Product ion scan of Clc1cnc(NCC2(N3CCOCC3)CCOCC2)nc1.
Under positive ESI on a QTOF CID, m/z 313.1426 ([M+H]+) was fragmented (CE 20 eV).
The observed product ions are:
High (over 30%):
226.075 [C10H13ClN3O+]	313.144 [C14H22ClN4O2+]
Mid (5 to 30%):
88.077 [C4H10NO+]	97.066 [C6H9O+]	130.018 [C4H5ClN3+]
CCS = 167.6
